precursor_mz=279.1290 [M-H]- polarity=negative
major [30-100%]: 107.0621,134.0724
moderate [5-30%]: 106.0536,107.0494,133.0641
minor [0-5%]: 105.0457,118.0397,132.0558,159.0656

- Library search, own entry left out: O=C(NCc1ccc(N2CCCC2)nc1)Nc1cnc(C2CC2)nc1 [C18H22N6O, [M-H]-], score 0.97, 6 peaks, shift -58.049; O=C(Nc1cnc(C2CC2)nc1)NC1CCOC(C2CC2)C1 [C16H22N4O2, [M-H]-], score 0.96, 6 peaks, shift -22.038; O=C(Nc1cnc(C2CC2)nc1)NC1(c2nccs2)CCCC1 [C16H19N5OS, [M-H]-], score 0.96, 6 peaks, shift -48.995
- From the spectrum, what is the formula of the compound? C13H20N4OS
- Formula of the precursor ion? C13H19N4OS-
- Fragment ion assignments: 134.0724 C7H8N3-; 107.0621 C6H7N2-; 106.0536 C6H6N2-
- Contained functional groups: urea, thioether, pyrimidine
- Top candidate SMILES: CCC(CSC)NC(=O)Nc1cnc(C2CC2)nc1
- Instrument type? Bruker timsTOF Pro 2
- Collision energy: 60 eV
- CCS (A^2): 173.3
